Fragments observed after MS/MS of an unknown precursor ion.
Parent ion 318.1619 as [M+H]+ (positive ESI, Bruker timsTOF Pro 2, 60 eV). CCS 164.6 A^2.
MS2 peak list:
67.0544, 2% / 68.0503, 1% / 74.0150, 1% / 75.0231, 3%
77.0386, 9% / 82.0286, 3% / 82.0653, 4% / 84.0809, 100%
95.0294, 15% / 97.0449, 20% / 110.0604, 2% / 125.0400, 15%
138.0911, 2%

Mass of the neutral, [M+H]+ basis: 318.1619 - 1.0073 = 317.1546 Da
Mass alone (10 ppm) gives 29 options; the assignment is C17H20FN3O2, error +2.1 ppm, RDBE 9.
Fragment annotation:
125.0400 C7H6FO+, loss of C10H15N3O
97.0449 C6H6F+, loss of C11H15N3O2
95.0294 C6H4F+, loss of C11H17N3O2
84.0809 C5H10N+, loss of C12H11FN2O2; tetrahydropyridinium (piperidine type)
77.0386 C6H5+, loss of C11H16FN3O2; phenyl
For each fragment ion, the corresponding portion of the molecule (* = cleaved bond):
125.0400 *COc1ccccc1F
97.0449 *c1ccccc1F
95.0294 *c1ccccc1F
84.0809 *C1CCCN(*)C1
Final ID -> O=C(CCOc1ccccc1F)N1CCCC(n2cccn2)C1 | C17H20FN3O2
